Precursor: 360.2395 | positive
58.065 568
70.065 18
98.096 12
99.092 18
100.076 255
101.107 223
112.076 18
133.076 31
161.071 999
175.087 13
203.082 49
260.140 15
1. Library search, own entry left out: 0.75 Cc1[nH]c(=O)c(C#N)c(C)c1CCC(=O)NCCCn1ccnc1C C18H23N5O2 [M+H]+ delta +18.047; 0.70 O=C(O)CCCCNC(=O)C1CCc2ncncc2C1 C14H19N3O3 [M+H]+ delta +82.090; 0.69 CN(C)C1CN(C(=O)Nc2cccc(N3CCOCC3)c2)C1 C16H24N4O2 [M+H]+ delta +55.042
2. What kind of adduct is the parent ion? [M+H]+
3. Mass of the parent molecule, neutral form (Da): 359.2321
4. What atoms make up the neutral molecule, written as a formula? C19H29N5O2
5. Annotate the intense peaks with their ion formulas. 203.082 C11H11N2O2+, 161.071 C9H9N2O+, 133.076 C8H9N2+, 101.107 C5H13N2+, 100.076 C5H10NO+, 58.065 C3H8N+
6. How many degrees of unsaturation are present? 8
7. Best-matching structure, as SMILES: Cc1[nH]c(=O)c(C#N)c(C)c1CCC(=O)NCC(C)N1CCN(C)CC1
8. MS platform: Orbitrap ID-X
9. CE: NCE 60%
